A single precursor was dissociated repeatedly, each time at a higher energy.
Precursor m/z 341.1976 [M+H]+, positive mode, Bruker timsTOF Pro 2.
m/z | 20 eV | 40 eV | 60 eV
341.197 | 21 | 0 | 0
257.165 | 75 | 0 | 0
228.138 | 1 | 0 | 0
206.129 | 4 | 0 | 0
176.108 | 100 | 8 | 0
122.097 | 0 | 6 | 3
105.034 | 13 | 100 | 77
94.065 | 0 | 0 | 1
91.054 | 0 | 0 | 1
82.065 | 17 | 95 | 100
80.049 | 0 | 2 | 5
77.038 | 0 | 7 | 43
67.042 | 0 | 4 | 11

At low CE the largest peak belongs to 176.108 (C11H14NO+); by high CE, 82.065 (C5H8N+) is largest.
FORMULA: C19H24N4O2
SMILES: Cc1nnc(CN2C3CCC2CC(N(C)C(=O)c2ccccc2)C3)o1
